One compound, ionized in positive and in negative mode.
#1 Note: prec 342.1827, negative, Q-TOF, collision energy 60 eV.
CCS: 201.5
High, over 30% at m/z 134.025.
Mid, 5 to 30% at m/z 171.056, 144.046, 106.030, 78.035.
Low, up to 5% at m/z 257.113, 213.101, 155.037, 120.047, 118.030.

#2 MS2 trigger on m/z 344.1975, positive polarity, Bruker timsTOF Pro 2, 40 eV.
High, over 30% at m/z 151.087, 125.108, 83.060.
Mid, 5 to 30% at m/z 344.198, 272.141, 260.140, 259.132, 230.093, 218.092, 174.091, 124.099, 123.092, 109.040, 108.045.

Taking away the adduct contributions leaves 343.1900 from 342.1827 as [M-H]-, 343.1902 from 344.1975 as [M+H]+.
What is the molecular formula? C19H25N3O3. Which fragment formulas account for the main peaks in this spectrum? from the [M+H]+ precursor, 151.087 C8H11N2O+; 125.108 C7H13N2+; 123.092 C7H11N2+; 109.040 C5H5N2O+; 83.060 C4H7N2+. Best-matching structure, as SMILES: CC(C)c1cc(C(=O)Nc2ccc(OCC3CCOC3)cc2)n(C)n1.
